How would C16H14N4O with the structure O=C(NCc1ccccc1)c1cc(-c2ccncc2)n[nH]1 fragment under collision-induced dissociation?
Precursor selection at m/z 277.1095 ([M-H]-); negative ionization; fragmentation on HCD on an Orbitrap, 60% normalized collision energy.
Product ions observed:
"m/z (Th)","Height","annotation"
"40.0188","1.00","C2H2N-"
"65.0139","0.81","C3HN2-"
"103.0296","0.52",""
"117.0456","0.19",""
"144.0561","0.63","C8H6N3-"
